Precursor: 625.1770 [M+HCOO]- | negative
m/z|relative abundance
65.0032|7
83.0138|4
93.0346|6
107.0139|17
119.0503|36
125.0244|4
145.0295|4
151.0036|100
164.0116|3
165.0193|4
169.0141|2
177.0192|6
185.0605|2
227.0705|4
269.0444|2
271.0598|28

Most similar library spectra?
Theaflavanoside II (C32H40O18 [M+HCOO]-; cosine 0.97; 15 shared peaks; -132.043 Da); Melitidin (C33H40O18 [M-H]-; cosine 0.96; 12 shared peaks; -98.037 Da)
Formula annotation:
C27H32O14
Formula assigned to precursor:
C28H33O16-
What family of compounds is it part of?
Flavonoid glycosides
Name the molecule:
Naringenin-7-O-rutinoside
Which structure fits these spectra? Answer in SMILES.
c1cc(O)ccc1C1CC(=O)c2c(O)cc(OC3OC(COC4OC(C)C(O)C(O)C4O)C(O)C(O)C3O)cc2O1
Family-level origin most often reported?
Rutaceae
MS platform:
Orbitrap ID-X
Energy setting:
NCE 60
